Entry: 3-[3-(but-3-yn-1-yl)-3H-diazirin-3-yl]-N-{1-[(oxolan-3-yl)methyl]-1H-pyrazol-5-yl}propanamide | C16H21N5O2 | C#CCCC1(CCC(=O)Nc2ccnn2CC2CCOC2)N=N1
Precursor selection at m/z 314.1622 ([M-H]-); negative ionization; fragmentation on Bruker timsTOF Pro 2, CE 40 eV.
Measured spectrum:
[
81.032, 23
82.041, 100 (C3H4N3-)
94.041, 10 (C4H4N3-)
94.044, 2
106.041, 2 (C5H4N3-)
108.019, 6 (C4H2N3O-)
117.054, 2
119.050, 4 (C8H7O-)
132.058, 6 (C7H6N3-)
134.072, 4 (C7H8N3-)
136.088, 20 (C7H10N3-)
148.088, 5 (C8H10N3-)
162.065, 3
166.097, 5 (C8H12N3O-)
]
CCS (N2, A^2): 176.9
